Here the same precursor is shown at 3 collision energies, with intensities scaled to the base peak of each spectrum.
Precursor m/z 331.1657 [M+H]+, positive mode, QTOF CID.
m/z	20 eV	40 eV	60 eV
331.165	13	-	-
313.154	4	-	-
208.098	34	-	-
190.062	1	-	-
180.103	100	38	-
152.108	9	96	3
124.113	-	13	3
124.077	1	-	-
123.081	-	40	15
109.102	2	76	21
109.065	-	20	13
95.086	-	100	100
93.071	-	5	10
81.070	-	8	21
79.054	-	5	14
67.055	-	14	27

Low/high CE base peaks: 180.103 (C10H14NO2+) / 95.086 (C7H11+).
Peak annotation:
208.098 C11H14NO3+; 180.103 C10H14NO2+; 152.108 C9H14NO+; 124.113 C8H14N+; 123.081 C8H11O+; 109.102 C8H13+; 109.065 C7H9O+; 95.086 C7H11+
Molecular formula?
C18H22N2O4
Please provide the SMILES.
COc1cccc(NC(=O)CN2C(=O)CC3(CCCCC3)C2=O)c1
